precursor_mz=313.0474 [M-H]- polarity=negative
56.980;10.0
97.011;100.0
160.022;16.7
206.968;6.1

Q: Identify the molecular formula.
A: C16H14N2OS2
Q: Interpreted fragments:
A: 97.011 C5H5S-
Q: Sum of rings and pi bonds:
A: 11
Q: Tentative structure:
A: Cc1ccc(C(=O)NCc2cncc(-c3cccs3)c2)s1
Q: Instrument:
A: Orbitrap ID-X
Q: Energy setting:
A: NCE 60%
